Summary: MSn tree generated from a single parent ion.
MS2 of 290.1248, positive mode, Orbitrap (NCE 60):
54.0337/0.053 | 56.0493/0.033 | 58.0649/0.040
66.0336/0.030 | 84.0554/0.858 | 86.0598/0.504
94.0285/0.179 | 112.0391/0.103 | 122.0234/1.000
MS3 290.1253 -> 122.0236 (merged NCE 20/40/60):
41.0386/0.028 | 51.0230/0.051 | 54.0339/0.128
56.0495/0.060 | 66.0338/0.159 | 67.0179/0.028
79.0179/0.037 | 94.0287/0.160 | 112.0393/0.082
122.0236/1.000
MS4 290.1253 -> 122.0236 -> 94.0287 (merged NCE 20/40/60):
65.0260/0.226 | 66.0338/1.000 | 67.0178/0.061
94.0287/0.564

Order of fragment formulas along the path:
C13H16N5O3+ -(C7H12N4O)-> C6H4NO2+ -(CO)-> C5H4NO+
1. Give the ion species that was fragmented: [M+H]+
2. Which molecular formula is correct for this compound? C13H15N5O3
3. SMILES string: Cn1ncnc1C1COCCN1C(=O)c1ccc(=O)[nH]c1
